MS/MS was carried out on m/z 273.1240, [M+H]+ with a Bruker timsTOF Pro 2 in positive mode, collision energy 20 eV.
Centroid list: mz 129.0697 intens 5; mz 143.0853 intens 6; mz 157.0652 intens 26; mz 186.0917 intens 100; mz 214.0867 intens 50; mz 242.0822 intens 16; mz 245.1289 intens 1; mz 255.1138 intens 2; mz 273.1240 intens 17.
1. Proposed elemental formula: C15H16N2O3
2. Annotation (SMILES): CNC(=O)CN1C(=O)CC2(CCc3ccccc32)C1=O
